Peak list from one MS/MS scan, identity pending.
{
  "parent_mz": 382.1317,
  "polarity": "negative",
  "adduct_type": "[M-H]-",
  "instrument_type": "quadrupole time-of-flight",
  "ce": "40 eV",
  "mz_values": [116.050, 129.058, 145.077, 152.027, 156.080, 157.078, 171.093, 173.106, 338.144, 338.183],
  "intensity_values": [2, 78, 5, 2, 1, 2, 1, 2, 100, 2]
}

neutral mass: 383.1401
fragments: 338.144 C20H21ClN3-, 145.077 C9H9N2-, 129.058 C9H7N-
formula: C21H22ClN3O2
groups: carboxylic acid; tertiary amine; benzene ring; indole; piperazine; aryl chloride
smiles: O=C(O)c1ccc(CN2CCN(Cc3cc4ccccc4[nH]3)CC2)cc1Cl
